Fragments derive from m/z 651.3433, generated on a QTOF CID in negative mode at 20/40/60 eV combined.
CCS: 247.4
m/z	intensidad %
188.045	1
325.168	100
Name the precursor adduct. [2M-H]-. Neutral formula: C18H22N4O2. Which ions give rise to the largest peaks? 325.168 C18H21N4O2-. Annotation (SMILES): O=C(c1cccc(-c2ncn[nH]2)c1)N1CCOC2(CCCCC2)C1.
